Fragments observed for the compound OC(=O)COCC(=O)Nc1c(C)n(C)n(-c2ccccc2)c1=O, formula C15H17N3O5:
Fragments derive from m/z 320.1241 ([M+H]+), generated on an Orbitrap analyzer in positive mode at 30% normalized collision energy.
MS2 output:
{244.1079, 100} C13H14N3O2+
{216.1131, 79} C12H14N3O+
{274.1185, 32} C14H16N3O3+
{320.1238, 31} C15H18N3O5+
{202.0973, 28} C11H12N3O+
{204.1131, 25} C11H14N3O+
{302.1135, 14} C15H16N3O4+
{83.0602, 9} C4H7N2+
{56.0494, 7}
{141.0657, 7}
{214.0974, 6} C12H12N3O+
{104.0493, 5}
{159.0915, 3} C10H11N2+
{187.0864, 3} C11H11N2O+
{226.0975, 3} C13H12N3O+
{127.0500, 3}
